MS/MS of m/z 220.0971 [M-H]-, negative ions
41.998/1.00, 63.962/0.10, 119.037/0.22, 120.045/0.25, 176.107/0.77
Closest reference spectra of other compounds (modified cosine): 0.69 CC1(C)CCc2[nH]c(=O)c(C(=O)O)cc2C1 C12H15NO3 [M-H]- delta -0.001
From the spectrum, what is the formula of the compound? C12H15NO3
Key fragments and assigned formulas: 176.107 C11H14NO-; 120.045 C7H6NO-; 119.037 C7H5NO-; 41.998 CNO-
SMILES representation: CC(C)(C)NC(=O)c1ccc(C(=O)O)cc1
Instrument: Orbitrap ID-X
CE: NCE 60
